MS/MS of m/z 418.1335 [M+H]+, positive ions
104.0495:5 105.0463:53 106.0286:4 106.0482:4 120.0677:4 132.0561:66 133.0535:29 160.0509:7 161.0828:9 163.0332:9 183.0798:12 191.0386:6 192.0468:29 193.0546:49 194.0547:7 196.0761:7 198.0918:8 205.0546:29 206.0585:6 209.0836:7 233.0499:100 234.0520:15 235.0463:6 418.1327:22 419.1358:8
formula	C22H19N5O2S
smiles	Cn1c(SCC(=O)Nc2ccc(Oc3ccccc3)cc2)nnc1-c1ccncc1
instrument	Bruker timsTOF Pro 2
collision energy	40 eV
ccs	212.3
